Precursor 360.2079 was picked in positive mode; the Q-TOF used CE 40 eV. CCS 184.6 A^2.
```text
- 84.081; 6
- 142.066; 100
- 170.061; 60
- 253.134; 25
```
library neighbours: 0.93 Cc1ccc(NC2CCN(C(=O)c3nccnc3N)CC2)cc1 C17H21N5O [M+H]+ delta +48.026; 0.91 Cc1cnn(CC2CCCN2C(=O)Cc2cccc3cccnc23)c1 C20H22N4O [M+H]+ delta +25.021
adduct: [M+H]+
neutral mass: 359.1998
candidate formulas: C23H25N3O (+2.4 ppm), C13H31F2N5S2 (+4.8 ppm), C16H22FN9 (+6.7 ppm), C17H30ClN3O3 (+8.5 ppm); 37 CHNOPSFCl formulas within 10 ppm
formula: C23H25N3O
fragments: 253.134 C16H17N2O+, 170.061 C11H8NO+, 142.066 C10H8N+, 84.081 C5H10N+
smiles: CN(CC1CCCN1C(=O)Cc1cccc2cccnc12)c1ccccc1
